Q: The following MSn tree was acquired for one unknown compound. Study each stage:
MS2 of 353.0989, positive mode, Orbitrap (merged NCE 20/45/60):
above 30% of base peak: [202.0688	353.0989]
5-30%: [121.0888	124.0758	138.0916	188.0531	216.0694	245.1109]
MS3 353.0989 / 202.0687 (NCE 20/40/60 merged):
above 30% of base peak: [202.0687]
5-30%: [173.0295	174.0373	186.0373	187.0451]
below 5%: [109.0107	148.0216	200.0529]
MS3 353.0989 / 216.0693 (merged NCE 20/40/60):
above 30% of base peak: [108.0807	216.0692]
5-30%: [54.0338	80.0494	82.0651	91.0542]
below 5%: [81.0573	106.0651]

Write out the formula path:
C16H21N2O3S2+, minus C4H9NO3S gives C12H12NS+
C16H21N2O3S2+, minus C7H7NS gives C9H14NO3S+
Q: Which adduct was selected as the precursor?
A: [M+H]+
Q: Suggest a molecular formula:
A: C16H20N2O3S2
Q: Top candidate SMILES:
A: c12ccccc1nc(C1CCN(C3CS(=O)(=O)CC3O)CC1)s2
Q: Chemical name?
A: 4-(4-(1,3-Benzothiazol-2-yl)-1-piperidinyl)tetrahydro-3-thiophenol 1,1-dioxide
